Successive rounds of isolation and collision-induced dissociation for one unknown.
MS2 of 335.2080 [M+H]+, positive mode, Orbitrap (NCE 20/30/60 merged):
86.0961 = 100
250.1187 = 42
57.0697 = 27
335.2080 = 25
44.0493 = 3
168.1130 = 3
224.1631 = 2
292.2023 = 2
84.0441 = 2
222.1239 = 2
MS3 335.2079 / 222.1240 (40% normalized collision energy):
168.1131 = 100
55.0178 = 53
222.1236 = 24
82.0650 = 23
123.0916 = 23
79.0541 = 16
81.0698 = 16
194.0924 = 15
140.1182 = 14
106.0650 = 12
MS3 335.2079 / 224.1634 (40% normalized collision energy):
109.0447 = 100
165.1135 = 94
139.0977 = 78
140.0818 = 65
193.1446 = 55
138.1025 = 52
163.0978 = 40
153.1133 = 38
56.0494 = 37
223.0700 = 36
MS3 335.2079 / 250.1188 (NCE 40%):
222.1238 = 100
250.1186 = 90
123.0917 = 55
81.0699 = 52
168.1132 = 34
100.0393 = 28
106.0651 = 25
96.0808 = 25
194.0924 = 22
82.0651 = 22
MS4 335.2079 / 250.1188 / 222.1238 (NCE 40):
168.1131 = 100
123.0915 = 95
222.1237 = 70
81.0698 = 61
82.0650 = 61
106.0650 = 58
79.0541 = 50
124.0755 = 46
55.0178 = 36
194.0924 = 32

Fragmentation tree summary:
C17H27N4O3+, minus C6H11NO gives C11H16N3O2+
C17H27N4O3+, minus C4H5N3O gives C13H22NO2+
C17H27N4O3+, minus C5H11N gives C12H16N3O3+, minus CO gives C11H16N3O2+
Neutral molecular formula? C17H26N4O3. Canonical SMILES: C1C(C(=O)N2CCC(Cc3ncon3)CC2)CC(=O)N1CC(C)C.
